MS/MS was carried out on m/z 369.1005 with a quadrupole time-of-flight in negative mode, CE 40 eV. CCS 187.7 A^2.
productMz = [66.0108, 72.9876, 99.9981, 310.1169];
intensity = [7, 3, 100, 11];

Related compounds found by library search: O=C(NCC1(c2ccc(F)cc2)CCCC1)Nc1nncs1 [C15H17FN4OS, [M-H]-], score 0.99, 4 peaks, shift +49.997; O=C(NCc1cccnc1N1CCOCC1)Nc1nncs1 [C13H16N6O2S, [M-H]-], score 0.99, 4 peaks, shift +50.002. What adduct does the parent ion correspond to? [M-H]-. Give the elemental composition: C16H17F3N4OS. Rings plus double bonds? 9. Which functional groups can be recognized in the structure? urea; benzene ring; trifluoromethyl. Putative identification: 1-(1,3,4-thiadiazol-2-yl)-3-({1-[3-(trifluoromethyl)phenyl]cyclopentyl}methyl)urea. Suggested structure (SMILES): O=C(NCC1(c2cccc(C(F)(F)F)c2)CCCC1)Nc1nncs1.
